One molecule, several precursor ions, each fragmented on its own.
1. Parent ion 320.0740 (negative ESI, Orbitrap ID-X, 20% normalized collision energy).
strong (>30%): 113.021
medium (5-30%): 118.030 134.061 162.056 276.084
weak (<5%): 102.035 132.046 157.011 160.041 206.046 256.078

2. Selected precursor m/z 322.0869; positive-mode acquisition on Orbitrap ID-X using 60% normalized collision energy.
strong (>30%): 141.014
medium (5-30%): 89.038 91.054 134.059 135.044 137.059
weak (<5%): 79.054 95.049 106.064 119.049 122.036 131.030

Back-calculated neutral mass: 321.0813 from 320.0740 as [M-H]-, 321.0796 from 322.0869 as [M+H]+.
FORMULA	C16H13F2NO4
FRAGMENTS	from the [M+H]+ precursor, 137.059 C8H9O2+, 135.044 C8H7O2+, 134.059 C8H8NO+, 91.054 C7H7+, 89.038 C7H5+
NAME	4-{[(2,5-difluorophenyl)formamido]methyl}-2-methoxybenzoic acid
SMILES	COc1cc(CNC(=O)c2cc(F)ccc2F)ccc1C(=O)O
